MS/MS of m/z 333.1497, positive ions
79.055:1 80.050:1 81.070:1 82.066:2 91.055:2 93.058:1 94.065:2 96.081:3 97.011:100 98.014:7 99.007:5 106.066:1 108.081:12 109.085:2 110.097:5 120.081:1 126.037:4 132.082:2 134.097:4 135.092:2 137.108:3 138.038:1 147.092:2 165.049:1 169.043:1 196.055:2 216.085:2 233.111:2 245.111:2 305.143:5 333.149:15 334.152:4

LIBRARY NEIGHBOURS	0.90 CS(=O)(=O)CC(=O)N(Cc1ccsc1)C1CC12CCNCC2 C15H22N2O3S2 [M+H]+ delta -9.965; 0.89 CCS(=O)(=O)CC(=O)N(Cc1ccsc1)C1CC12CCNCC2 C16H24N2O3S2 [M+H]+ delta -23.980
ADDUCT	[M+H]+
CANDIDATE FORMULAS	C15H20N6OS (+1.5 ppm), C12H18F6N4 (-3.4 ppm), C17H21ClN4O (+6.1 ppm), C9H25ClN6O3S (+8.1 ppm); 52 CHNOPSFCl formulas within 10 ppm
FORMULA	C15H20N6OS
FRAGMENTS	126.037 C6H8NS+; 110.097 C7H12N+; 108.081 C7H10N+; 97.011 C5H5S+
GROUPS	amide; secondary amine; piperidine; thiophene
SMILES	O=C(Cn1cnnn1)N(Cc1ccsc1)C1CC12CCNCC2
INSTRUMENT	Bruker timsTOF Pro 2
COLLISION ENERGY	20/40/60 eV combined
CCS	176.1
